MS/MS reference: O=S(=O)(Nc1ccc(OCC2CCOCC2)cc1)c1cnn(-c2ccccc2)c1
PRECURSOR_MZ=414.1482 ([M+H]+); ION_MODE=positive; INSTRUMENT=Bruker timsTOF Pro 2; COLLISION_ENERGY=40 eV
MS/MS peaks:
99.081 100
81.071 22
209.039 15
108.045 15
109.053 14
191.028 14
144.069 12
145.076 7
CCS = 189.0
